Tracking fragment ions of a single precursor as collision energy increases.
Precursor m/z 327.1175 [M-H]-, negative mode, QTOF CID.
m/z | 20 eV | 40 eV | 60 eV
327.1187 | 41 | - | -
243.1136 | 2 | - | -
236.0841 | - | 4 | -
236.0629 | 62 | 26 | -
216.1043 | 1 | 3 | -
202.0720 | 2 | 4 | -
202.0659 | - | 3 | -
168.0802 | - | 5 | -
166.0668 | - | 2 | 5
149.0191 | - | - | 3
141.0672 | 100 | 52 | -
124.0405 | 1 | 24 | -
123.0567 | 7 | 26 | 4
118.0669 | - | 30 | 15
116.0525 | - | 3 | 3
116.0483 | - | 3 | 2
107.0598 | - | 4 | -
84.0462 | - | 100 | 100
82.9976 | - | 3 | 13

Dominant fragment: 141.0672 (C6H9N2O2-) at low energy, 84.0462 (C4H6NO-) at high energy.
{"fragments": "236.0629 C11H12N2O2S-; 141.0672 C6H9N2O2-; 124.0405 C6H6NO2-; 123.0567 C6H7N2O-; 118.0669 C8H8N-; 84.0462 C4H6NO-; 82.9976 C4H3S-", "formula": "C18H20N2O2S", "smiles": "O=C(CNC(=O)C1CC1)NC(Cc1ccccc1)c1cccs1"}
